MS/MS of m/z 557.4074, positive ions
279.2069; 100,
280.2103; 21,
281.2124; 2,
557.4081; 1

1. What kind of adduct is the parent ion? [2M+H]+
2. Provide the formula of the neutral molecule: C16H26N2O2
3. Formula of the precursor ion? C32H53N4O4+
4. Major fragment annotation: 279.2069 C16H27N2O2+
5. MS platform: Bruker timsTOF Pro 2
6. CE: 20 eV
7. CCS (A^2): 232.8
